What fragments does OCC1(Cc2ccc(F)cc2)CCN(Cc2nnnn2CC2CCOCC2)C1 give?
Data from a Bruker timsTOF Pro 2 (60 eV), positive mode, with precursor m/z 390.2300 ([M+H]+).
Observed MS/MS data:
strong (>30%): 109.045 [C7H6F+] 146.053 [C10H7F+] 161.077 [C11H10F+]
medium (5-30%): 96.081 [C6H10N+] 113.084 [C4H9N4+] 133.045 [C9H6F+] 135.061 [C9H8F+] 149.077 [C10H10F+] 177.071 [C11H10FO+] 222.129 [C13H17FNO+]
weak (<5%): 112.076 [C6H10NO+] 115.055 [C9H7+]
Ion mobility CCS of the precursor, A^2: 199.2
